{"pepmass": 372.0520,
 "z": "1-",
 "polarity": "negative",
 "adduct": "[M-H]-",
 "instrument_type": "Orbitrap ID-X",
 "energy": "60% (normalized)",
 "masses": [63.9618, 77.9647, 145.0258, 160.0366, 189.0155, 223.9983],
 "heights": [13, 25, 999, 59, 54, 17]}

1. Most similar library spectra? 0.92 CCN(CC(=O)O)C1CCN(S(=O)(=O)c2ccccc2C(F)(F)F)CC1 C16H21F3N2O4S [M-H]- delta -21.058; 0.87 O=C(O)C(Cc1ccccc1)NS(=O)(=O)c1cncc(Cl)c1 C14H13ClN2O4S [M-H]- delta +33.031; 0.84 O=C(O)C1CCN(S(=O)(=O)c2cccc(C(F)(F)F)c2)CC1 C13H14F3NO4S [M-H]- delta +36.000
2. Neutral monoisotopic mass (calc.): 373.0596
3. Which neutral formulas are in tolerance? C16H14F3NO4S (-0.8 ppm), C11H18ClFN3O6P (-3.5 ppm), C11H9F6N5O3 (-4.5 ppm); 72 CHNOPSFCl formulas within 5 ppm
4. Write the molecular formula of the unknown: C16H14F3NO4S
5. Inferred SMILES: O=C(O)C(Cc1ccccc1)NS(=O)(=O)c1ccccc1C(F)(F)F
